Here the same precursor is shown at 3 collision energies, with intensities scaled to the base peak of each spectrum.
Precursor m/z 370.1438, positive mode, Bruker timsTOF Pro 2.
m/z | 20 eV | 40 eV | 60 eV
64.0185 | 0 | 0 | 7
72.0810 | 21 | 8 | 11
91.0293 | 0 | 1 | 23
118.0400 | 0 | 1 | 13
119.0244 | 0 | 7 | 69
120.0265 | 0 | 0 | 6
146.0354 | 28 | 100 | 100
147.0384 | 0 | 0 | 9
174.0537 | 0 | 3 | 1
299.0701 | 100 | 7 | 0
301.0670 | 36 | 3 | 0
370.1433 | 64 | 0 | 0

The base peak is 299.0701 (C15H12ClN4O+) when the collision energy is low and 146.0354 (C7H4N3O+) when it is high.
1. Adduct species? [M+H]+
2. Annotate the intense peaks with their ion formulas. 299.0701 C15H12ClN4O+, 146.0354 C7H4N3O+, 118.0400 C6H4N3+, 72.0810 C4H10N+
3. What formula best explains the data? C19H20ClN5O
4. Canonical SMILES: c1(Cl)cccc(C(CNC(=O)c2ccc3nncn3c2)N2CCCC2)c1
